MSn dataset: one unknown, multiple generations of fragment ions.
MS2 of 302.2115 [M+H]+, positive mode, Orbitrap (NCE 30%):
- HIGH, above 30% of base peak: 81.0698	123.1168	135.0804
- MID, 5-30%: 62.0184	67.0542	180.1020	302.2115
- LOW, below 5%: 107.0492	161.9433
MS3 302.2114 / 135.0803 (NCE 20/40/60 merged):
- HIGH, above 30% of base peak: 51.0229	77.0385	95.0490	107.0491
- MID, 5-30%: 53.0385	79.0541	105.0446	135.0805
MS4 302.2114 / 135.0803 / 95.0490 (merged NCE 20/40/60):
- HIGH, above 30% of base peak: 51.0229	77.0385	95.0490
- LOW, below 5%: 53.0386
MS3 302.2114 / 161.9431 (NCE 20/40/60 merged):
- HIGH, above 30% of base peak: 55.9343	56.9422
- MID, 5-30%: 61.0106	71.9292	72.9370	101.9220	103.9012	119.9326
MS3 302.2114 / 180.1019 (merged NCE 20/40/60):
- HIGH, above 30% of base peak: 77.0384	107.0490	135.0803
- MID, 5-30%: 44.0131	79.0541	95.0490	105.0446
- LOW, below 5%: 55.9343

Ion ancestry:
C19H28NO2+, minus C10H17NO gives C9H11O+, minus C3H4 gives C6H7O+
C19H28NO2+, minus C9H14 gives C10H14NO2+
1. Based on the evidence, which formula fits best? C19H27NO2
2. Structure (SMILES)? CCC(Oc1ccccc1)C(=O)NC(C)C1CC2CCC1C2
